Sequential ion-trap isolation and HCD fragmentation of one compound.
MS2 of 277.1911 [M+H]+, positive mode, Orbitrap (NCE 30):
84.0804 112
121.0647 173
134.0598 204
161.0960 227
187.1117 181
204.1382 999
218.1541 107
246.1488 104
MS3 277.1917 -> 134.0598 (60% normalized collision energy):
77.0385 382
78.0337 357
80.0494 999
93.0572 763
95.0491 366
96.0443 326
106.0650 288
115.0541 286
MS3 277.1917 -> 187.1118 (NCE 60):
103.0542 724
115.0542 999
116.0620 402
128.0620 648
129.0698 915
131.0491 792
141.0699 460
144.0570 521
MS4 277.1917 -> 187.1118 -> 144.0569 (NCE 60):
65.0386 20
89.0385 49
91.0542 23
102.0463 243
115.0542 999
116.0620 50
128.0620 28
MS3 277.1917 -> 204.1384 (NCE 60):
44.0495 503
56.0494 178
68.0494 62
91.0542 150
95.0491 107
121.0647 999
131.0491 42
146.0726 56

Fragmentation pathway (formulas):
C16H25N2O2+ -(C8H17NO)-> C8H8NO+
C16H25N2O2+ -(C3H10N2O)-> C13H15O+ -(C3H7)-> C10H8O+
C16H25N2O2+ -(C3H7NO)-> C13H18NO+
1. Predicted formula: C16H24N2O2
2. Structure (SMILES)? COc1ccc(C2C(CNC(C)=O)CCCN2C)cc1
